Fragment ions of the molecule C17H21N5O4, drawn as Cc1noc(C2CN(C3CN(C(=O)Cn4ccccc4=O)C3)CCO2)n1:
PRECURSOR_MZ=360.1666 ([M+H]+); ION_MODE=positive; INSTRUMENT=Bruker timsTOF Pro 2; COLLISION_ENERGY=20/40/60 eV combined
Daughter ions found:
strong (>30%): 108.0449 [C6H6NO+] 136.0401 [C7H6NO2+]
medium (5-30%): 80.0501 [C5H6N+] 225.1354 [C10H17N4O2+]
weak (<5%): 78.0345 [C5H4N+] 182.0932 [C8H12N3O2+] 196.1085 [C9H14N3O2+] 360.1674 [C17H22N5O4+]
CCS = 169.6
